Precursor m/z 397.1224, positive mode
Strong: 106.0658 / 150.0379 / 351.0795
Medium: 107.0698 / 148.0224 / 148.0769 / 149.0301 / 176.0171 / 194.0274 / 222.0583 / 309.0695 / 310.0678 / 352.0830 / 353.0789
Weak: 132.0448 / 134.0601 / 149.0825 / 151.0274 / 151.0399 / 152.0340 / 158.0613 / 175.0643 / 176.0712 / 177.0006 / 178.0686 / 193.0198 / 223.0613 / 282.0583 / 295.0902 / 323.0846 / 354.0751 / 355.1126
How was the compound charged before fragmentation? [M+H]+
Proposed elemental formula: C21H20N2O4S
State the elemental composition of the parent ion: C21H21N2O4S+
Main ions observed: 351.0795 C19H15N2O3S+, 309.0695 C17H13N2O2S+, 222.0583 C11H12NO2S+, 194.0274 C9H8NO2S+, 150.0379 C8H8NS+, 149.0301 C8H7NS+, 148.0769 C9H10NO+, 106.0658 C7H8N+
Loss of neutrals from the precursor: C2H6O (ethanol) to 351.0795
What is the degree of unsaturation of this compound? 13
Please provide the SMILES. CCOC(=O)c1cc2cc(NC(=O)Cc3ccc(NC(C)=O)cc3)ccc2s1
MS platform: Bruker timsTOF Pro 2
Energy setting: 40 eV
Collision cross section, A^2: 188.6
